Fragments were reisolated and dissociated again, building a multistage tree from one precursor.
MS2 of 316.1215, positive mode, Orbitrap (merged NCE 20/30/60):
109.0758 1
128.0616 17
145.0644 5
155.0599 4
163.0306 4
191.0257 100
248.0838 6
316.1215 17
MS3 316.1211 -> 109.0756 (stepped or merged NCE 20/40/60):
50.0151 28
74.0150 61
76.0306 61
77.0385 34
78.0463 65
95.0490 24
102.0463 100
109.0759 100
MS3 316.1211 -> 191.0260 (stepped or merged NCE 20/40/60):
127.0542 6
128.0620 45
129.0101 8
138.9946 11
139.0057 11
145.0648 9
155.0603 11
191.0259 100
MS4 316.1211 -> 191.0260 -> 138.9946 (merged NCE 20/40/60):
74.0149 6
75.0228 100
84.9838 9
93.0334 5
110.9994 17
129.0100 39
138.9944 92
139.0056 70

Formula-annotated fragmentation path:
C17H19ClN3O+ -(C11H10ClNO)-> C6H9N2+
C17H19ClN3O+ -(C6H11N3)-> C11H8ClO+ -(C4H4)-> C7H4ClO+
1. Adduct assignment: [M+H]+
2. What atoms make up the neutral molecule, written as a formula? C17H18ClN3O
3. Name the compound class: Benzene and substituted derivatives / Halobenzenes
4. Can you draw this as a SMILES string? Clc1cccc(-c2ccc(CNCCCn3ccnc3)o2)c1
